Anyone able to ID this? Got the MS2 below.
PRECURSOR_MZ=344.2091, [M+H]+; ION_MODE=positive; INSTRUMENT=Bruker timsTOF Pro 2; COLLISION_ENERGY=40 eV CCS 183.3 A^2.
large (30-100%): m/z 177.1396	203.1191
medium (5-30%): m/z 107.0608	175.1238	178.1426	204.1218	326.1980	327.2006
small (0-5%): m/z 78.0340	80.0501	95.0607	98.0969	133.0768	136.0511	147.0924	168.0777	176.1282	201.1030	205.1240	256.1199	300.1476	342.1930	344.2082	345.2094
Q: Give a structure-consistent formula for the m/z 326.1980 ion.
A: C18H24N5O+
Q: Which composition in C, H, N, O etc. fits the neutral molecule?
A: C18H25N5O2
Q: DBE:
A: 9
Q: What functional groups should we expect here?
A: amide; methoxy; aniline nitrogen; pyridine; piperidine; pyrazole
Q: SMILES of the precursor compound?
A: COCCn1ccc(NC(=O)c2ccc(N3CCC(C)CC3)nc2)n1
